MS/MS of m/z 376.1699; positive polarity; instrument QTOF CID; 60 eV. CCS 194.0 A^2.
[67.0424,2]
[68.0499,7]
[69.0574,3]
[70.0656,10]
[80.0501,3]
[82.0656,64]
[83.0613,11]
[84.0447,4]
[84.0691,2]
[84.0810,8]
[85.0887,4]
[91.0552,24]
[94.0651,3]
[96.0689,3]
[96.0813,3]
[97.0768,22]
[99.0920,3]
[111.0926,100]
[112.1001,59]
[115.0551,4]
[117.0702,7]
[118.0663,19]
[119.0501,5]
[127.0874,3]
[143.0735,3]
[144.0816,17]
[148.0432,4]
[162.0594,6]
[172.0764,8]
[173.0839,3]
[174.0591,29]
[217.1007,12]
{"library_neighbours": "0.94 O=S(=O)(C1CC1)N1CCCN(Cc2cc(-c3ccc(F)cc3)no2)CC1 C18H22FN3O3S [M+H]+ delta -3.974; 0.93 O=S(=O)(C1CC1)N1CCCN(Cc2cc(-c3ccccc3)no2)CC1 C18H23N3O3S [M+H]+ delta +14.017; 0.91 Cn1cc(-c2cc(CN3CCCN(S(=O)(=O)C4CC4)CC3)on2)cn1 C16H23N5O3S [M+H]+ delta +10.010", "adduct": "[M+H]+", "neutral_mass": "375.1617", "candidate_formulas": "C11H27ClFN7O2S (+1.8 ppm), C19H25N3O3S (+2.6 ppm), C17H22FN7S (-4.1 ppm), C21H26ClNO3 (+6.7 ppm), C16H21N7O4 (-7.7 ppm); 80 CHNOPSFCl formulas within 10 ppm", "formula": "C19H25N3O3S", "precursor_ion": "C19H26N3O3S+", "smiles": "Cc1ccc(-c2cc(CN3CCCN(S(=O)(=O)C4CC4)CC3)on2)cc1"}
